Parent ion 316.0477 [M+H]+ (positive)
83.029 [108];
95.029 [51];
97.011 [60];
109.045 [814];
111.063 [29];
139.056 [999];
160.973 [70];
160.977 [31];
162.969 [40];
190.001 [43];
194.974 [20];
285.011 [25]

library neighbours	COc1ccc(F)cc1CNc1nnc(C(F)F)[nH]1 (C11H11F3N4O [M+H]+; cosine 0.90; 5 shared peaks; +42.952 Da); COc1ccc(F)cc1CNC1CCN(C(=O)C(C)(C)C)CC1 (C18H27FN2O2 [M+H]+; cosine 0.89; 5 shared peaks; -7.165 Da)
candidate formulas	C13H14FNO3S2 (+1.6 ppm), C8H16Cl2N5O2P (-4.6 ppm), C9H12ClF2N3O5 (-9.3 ppm); 69 CHNOPSFCl formulas within 10 ppm
formula	C13H14FNO3S2
precursor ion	C13H15FNO3S2+
fragments	139.056 C8H8FO+; 109.045 C7H6F+; 83.029 C5H4F+
smiles	COc1ccc(F)cc1CN(C)S(=O)(=O)c1cccs1
instrument	Bruker timsTOF Pro 2
collision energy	stepped 20/40/60 eV
ccs	159.7
